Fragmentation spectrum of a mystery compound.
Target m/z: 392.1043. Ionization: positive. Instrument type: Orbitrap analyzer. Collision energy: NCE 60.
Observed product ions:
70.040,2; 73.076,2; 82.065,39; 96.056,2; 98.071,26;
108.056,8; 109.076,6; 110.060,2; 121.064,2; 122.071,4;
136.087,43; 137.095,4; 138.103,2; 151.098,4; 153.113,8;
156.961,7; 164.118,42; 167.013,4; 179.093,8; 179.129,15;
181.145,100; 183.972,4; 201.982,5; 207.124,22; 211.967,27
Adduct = [M+H]+
Formula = C18H19Cl2N5O
Name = 4,5-dichloro-2-[4-(4-ethyl-4H-1,2,4-triazol-3-yl)piperidine-1-carbonyl]-1H-indole
Smiles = CCn1cnnc1C1CCN(C(=O)c2cc3c(Cl)c(Cl)ccc3[nH]2)CC1
